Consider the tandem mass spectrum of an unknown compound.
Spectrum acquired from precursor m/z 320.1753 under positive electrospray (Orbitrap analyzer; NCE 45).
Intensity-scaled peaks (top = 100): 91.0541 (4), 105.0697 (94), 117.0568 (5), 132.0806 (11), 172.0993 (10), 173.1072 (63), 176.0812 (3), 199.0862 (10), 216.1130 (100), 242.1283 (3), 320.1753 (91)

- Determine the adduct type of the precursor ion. [M+H]+
- Assign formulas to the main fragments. 216.1130 C12H14N3O+; 199.0862 C12H11N2O+; 173.1072 C11H13N2+; 172.0993 C11H12N2+; 132.0806 C9H10N+; 117.0568 C8H7N+; 105.0697 C8H9+; 91.0541 C7H7+
- Going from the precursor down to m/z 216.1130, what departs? C8H8
- Do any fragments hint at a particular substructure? 91.0541 = benzyl/tropylium
- what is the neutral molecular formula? C20H21N3O
- Enter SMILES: Cc1cc(C)n(-c2ccc(C(=O)NC(C)c3ccccc3)cc2)n1
